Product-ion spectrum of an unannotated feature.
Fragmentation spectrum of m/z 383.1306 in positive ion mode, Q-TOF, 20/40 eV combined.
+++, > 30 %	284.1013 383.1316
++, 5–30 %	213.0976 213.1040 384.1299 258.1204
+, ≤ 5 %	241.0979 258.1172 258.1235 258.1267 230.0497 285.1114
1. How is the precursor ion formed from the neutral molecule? [M+Na]+
2. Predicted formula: C15H19F3N4O3
3. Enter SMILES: O=C(CNc1cc(C(=O)NCC)ccc1C)NC(=O)NCC(F)(F)F
